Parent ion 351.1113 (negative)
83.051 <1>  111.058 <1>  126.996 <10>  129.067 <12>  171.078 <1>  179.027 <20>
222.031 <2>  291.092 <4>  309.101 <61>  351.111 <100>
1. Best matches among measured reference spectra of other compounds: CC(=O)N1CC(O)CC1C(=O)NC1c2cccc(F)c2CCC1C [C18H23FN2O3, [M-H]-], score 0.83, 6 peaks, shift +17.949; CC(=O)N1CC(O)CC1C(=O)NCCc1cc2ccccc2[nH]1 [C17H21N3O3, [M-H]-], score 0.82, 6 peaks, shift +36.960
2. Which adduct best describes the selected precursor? [M-H]-
3. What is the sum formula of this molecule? C17H21ClN2O4
4. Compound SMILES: CC(=O)N1CC(O)CC1C(=O)NC1CCCOc2c(Cl)cccc21
5. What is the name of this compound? (2R,4R)-1-acetyl-N-(9-chloro-2,3,4,5-tetrahydro-1-benzoxepin-5-yl)-4-hydroxypyrrolidine-2-carboxamide
6. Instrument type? Bruker timsTOF Pro 2
7. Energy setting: 20/40/60 eV combined
8. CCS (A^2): 192.6
